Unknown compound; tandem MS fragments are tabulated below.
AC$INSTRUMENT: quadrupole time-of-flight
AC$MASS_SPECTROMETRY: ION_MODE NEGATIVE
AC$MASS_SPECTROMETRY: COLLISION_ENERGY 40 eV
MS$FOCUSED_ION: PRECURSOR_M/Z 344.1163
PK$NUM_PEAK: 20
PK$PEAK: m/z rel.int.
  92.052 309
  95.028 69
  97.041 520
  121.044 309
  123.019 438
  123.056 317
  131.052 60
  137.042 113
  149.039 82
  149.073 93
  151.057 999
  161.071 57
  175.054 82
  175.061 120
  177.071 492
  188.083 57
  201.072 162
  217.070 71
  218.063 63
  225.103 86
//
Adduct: [M-H]-
Formula: C16H16FN5O3
Name: 1-(carbamoylmethyl)-N-[1-(5-fluoro-3-methyl-1-benzofuran-2-yl)ethyl]-1H-1,2,3-triazole-4-carboxamide
Smiles: Cc1c(C(C)NC(=O)c2cn(CC(N)=O)nn2)oc2ccc(F)cc12
